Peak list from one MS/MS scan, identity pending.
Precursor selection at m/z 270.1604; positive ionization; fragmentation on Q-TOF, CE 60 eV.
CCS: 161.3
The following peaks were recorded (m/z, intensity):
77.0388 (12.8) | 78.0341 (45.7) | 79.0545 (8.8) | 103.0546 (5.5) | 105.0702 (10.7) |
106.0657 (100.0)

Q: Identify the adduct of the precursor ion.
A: [M+H]+
Q: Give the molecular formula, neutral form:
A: C16H19N3O
Q: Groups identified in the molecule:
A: urea; benzene ring; pyridine
Q: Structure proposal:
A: CC(NC(=O)NC(C)c1ccccn1)c1ccccc1
